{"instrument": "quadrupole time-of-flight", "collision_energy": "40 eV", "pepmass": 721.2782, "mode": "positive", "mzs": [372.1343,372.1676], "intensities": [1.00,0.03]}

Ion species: [2M+Na]+. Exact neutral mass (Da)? 349.1438. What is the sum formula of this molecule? C17H20FN3O4. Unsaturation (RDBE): 9.
